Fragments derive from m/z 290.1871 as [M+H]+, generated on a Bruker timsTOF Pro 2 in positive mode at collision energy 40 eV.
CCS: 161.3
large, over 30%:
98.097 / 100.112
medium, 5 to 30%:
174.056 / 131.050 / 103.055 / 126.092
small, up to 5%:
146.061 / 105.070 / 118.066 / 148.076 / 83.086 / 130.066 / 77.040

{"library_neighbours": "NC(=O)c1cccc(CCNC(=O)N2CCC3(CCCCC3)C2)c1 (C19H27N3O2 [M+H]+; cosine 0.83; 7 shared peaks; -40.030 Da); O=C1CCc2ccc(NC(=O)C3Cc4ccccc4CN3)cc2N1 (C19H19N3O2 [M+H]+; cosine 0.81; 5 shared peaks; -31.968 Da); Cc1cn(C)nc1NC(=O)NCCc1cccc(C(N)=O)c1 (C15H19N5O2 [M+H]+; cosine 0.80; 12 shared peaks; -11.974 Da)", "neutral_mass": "289.1790", "formula": "C16H23N3O2", "fragments": "174.056 C10H8NO2+, 131.050 C9H7O+, 103.055 C8H7+, 100.112 C6H14N+, 98.097 C6H12N+", "smiles": "C1(C)CCN(C(=O)NCCc2cccc(C(N)=O)c2)CC1"}
